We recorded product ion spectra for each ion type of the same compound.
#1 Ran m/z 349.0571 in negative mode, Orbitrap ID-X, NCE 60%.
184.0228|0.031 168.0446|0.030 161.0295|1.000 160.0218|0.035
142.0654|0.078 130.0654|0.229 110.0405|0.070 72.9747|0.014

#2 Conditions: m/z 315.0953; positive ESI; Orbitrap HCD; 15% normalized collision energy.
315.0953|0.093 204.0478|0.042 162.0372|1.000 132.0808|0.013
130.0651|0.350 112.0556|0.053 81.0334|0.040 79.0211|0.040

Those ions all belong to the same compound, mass 314.0877 from 349.0571 as [M+Cl]-, 314.0880 from 315.0953 as [M+H]+.
Question: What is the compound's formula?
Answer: C17H15FN2OS
Question: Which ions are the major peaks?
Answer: from the [M+H]+ precursor, 204.0478 C11H10NOS+; 162.0372 C9H8NS+; 130.0651 C9H8N+; 112.0556 C6H7FN+
Question: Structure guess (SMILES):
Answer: Cc1[nH]c2ccccc2c1SCC(=O)Nc1ccc(F)cc1
